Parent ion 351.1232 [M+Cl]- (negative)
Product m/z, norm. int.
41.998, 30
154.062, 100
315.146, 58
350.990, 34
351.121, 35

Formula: C16H20N4O3
Fragments: 315.146 C16H19N4O3-, 154.062 C6H8N3O2-, 41.998 CNO-
Smiles: CCc1ccc(NC(=O)NCc2cn(C)c(=O)[nH]c2=O)cc1C
Instrument: Orbitrap ID-X, MSn scans merged into one pseudo-MS2
Collision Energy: merged NCE 15/20/40/60
